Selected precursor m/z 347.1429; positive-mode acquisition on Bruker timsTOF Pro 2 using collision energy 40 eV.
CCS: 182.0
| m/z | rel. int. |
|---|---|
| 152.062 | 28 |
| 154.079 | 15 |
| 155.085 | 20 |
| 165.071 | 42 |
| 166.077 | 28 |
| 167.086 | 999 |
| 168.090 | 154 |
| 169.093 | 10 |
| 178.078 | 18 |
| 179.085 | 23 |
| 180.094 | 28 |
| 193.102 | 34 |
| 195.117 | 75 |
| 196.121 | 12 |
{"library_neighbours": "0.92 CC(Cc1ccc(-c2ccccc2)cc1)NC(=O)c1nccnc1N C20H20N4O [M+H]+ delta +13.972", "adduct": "[M+H]+", "formula": "C18H22N2O3S", "smiles": "CNS(=O)(=O)CC(=O)NC(C)Cc1ccc(-c2ccccc2)cc1"}
